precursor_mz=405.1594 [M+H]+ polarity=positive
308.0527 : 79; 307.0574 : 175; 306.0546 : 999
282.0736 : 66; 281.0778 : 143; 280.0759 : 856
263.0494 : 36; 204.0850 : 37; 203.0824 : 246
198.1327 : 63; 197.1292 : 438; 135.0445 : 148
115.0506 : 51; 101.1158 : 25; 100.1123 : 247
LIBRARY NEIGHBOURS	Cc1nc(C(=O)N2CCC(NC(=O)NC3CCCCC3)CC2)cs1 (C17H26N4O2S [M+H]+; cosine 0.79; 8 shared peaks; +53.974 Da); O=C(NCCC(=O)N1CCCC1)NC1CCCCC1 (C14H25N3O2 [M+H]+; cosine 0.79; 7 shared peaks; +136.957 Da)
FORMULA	C19H24N4O4S
GROUPS	amide; imide; methoxy; urea; thioether; benzene ring
SMILES	COc1ccc(-c2nnc(SC(C)C(=O)NC(=O)NC3CCCCC3)o2)cc1
NAME	1-cyclohexyl-3-(2-{[5-(4-methoxyphenyl)-1,3,4-oxadiazol-2-yl]sulfanyl}propanoyl)urea
INSTRUMENT	Bruker timsTOF Pro 2
COLLISION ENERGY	20 eV
CCS	203.1
